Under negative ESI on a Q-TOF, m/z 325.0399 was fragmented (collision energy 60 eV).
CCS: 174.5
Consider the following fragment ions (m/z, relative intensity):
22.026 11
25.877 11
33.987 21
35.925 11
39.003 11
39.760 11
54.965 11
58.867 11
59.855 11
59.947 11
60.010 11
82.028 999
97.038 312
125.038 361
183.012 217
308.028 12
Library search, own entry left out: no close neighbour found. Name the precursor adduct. [M-H]-. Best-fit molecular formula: C14H12ClFN2O4. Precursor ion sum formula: C14H11ClFN2O4-. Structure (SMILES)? Cc1ocnc1C(=O)NC(CC(=O)O)c1ccc(Cl)c(F)c1.
